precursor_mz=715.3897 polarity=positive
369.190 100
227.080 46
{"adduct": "[2M+Na]+", "formula": "C18H26N4O3", "fragments": "369.190 C18H26N4NaO3+; 227.080 C11H12N2NaO2+", "smiles": "CNC(=O)c1cccc(CCNC(=O)N2CCN3CCOCC3C2)c1", "name": "N-{2-[3-(methylcarbamoyl)phenyl]ethyl}-octahydropyrazino[2,1-c][1,4]oxazine-8-carboxamide", "instrument": "Bruker timsTOF Pro 2", "collision_energy": "60 eV", "ccs": "258.7"}
